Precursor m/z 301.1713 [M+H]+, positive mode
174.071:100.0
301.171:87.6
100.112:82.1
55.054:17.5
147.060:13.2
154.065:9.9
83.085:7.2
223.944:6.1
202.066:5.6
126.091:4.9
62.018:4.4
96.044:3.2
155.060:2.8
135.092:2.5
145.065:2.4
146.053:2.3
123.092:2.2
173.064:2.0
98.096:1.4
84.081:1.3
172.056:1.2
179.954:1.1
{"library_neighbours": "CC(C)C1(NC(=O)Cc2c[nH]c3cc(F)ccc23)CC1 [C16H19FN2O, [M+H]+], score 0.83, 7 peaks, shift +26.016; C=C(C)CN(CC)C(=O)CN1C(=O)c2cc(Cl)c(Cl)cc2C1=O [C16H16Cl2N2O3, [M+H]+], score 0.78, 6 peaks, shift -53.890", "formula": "C18H21FN2O", "fragments": "174.071 C11H9FN+, 154.065 C11H8N+, 100.112 C6H14N+, 83.085 C6H11+, 55.054 C4H7+", "groups": "amide, benzene ring, piperidine, aryl fluoride", "smiles": "CC1CCCN(C(=O)Cc2cccn2-c2ccc(F)cc2)C1", "name": "2-[1-(4-FLUOROPHENYL)-1H-PYRROL-2-YL]-1-(3-METHYLPIPERIDIN-1-YL)ETHAN-1-ONE", "instrument": "Orbitrap ID-X", "collision_energy": "stepped or merged NCE 20/30/60"}
